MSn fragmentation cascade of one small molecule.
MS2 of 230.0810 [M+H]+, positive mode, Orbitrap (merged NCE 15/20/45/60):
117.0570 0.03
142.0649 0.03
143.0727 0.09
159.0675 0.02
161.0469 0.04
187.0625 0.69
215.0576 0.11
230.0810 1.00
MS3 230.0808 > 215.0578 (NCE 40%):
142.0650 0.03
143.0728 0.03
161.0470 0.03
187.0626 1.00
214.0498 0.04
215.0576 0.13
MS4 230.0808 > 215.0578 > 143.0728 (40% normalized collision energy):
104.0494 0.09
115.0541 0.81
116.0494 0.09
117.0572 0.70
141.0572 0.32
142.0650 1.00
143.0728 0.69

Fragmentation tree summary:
C13H12NO3+ -(CH3)-> C12H9NO3+ -(C2O3)-> C10H9N+
- Formula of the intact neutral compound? C13H11NO3
- Deduced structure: COc1ccc(-c2cncc(C(=O)O)c2)cc1
